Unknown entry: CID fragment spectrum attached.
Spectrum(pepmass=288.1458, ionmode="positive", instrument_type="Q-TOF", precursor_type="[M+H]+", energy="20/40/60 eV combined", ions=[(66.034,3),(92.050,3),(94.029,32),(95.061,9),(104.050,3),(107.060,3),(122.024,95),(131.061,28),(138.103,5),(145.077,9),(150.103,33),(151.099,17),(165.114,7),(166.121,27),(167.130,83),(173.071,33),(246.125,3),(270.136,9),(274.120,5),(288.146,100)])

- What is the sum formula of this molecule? C14H17N5O2
- Please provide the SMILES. Cc1cc(CNC(=O)c2ccc(O)nc2)nc(N(C)C)n1
